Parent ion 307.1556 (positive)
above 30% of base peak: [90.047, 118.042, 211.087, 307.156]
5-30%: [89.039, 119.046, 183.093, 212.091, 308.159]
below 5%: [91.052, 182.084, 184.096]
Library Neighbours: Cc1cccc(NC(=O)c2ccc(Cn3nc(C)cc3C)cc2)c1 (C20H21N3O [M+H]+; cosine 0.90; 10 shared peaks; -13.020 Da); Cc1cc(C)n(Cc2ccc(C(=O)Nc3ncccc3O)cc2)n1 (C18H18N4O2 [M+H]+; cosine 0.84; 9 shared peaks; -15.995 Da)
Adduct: [M+H]+
Neutral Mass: 306.1481
Formula: C18H18N4O
Fragments: 211.087 C13H11N2O+, 183.093 C12H11N2+, 182.084 C12H10N2+, 90.047 C7H6+, 89.039 C7H5+
Smiles: Cc1cc(C)n(Cc2ccc(C(=O)Nc3cccnc3)cc2)n1
Instrument: Bruker timsTOF Pro 2
Collision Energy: stepped 20/40/60 eV
Ccs: 176.7
